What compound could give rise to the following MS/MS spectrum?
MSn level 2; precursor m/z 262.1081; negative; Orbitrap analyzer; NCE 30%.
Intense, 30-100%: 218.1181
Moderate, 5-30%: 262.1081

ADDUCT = [M-H]-
FORMULA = C14H17NO4
SMILES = CC1(C)OCCC1NC(=O)c1ccc(C(=O)O)cc1
